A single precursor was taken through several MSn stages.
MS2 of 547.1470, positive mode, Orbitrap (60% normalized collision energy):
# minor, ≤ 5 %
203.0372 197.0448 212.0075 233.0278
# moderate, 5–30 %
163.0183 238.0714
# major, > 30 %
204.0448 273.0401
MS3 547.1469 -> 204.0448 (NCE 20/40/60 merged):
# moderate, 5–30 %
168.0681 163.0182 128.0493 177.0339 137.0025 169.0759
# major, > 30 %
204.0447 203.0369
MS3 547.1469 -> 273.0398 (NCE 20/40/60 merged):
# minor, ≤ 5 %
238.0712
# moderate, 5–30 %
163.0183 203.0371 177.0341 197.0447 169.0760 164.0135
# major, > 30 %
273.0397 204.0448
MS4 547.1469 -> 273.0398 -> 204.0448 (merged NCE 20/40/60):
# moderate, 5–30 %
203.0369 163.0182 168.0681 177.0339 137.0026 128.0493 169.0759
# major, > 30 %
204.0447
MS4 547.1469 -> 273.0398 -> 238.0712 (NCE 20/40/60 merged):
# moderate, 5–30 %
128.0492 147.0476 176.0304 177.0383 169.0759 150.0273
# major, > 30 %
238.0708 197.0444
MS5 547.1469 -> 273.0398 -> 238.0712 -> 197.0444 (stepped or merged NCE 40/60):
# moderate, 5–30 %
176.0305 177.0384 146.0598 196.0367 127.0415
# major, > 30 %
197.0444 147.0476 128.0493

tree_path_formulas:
C25H23ClF3N6O3+ -(C13H14N4O3)-> C12H9ClF3N2+ -(CF3)-> C11H9ClN2+
C25H23ClF3N6O3+ -(C13H14N4O3)-> C12H9ClF3N2+ -(Cl)-> C12H9F3N2+ -(C2H3N)-> C10H6F3N+
- Selected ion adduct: [M+H]+
- What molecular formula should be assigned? C25H22ClF3N6O3
- State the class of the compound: Carboxylic acids and derivatives / Amino acids, peptides, and analogues
- Which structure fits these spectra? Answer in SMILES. C(F)(F)(F)C(Oc1cc(-c2ccc(CC(N)C(=O)O)cc2)nc(N)n1)c1ccc(Cl)cc1-n1ccc(C)n1
- Which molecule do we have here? Telotristat
